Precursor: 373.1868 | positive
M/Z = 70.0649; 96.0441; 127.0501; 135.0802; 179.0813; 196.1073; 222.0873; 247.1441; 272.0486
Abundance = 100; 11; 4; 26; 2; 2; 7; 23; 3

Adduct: [M+H]+
Formula: C19H24N4O4
Fragments: 247.1441 C14H19N2O2+; 222.0873 C10H12N3O3+; 135.0802 C9H11O+; 127.0501 C5H7N2O2+; 96.0441 C5H6NO+; 70.0649 C4H8N+
Diagnostic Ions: 70.0649 = pyrrolinium (proline/pyrrolidine immonium)
Smiles: COc1ccc(CCNC(=O)N2CCC(Oc3nccnc3OC)C2)cc1
Instrument: Orbitrap ID-X
Collision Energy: NCE 30
